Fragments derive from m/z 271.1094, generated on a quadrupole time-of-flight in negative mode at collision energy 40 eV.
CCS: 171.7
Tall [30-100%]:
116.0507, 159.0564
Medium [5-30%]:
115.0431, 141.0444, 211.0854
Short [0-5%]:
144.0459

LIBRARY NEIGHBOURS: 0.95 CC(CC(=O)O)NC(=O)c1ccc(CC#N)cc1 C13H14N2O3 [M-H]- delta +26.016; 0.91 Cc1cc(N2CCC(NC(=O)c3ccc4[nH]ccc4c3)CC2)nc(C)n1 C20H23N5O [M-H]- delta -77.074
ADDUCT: [M-H]-
FORMULA: C15H16N2O3
GROUPS: carboxylic acid; amide; nitrile; benzene ring
SMILES: N#CCc1ccc(C(=O)NC(CC(=O)O)C2CC2)cc1
